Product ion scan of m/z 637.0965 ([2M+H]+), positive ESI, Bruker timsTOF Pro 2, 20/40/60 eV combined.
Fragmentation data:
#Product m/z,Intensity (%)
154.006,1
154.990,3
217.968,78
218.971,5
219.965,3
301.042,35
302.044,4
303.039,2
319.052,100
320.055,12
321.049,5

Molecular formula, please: C12H15ClN2O4S. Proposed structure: CC1(O)CCN(C(=O)c2ccc(S(N)(=O)=O)c(Cl)c2)C1.
